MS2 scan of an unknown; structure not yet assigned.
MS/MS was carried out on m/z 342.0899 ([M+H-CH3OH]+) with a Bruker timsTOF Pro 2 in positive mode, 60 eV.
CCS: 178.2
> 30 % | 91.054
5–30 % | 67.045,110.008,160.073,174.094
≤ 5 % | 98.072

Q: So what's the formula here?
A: C18H19N3O4S
Q: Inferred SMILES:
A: COCCN(Cc1ccccc1)C(=O)Cn1nc(-c2cccs2)oc1=O
